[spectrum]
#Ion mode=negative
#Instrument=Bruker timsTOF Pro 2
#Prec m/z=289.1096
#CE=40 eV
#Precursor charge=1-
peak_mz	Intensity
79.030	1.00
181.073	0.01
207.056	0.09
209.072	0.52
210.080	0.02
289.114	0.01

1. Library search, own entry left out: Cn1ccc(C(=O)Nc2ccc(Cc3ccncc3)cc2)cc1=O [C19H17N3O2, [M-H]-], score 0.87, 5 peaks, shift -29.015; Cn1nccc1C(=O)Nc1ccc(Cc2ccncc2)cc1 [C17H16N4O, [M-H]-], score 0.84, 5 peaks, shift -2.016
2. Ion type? [M-H]-
3. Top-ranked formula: C17H14N4O
4. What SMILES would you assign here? O=C(Nc1ccc(Cc2ccncc2)cc1)c1ccnnc1
